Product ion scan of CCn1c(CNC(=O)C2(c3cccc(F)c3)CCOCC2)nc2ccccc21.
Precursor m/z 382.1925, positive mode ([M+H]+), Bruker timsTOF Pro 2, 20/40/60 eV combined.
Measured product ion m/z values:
strong (>30%): 159.093 382.194 [C22H25FN3O2+]
medium (5-30%): 109.046 [C7H6F+] 149.077 [C10H10F+] 161.077 [C11H10F+] 179.088 [C11H12FO+]
weak (<5%): 121.046 [C8H6F+] 123.062 [C8H8F+] 131.062 135.061 [C9H8F+] 146.054 [C10H7F+]
CCS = 190.5
